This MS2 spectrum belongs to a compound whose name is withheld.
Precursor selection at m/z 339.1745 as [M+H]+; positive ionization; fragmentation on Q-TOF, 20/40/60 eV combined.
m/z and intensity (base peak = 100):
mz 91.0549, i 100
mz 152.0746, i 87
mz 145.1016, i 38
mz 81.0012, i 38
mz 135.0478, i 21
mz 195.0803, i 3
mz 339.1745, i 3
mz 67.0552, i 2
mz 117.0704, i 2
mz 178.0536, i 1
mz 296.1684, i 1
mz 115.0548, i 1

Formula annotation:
C17H26N2O3S
Which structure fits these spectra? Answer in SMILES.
CC(CCS(C)(=O)=O)NC(=O)NC(c1ccccc1)C1CCC1
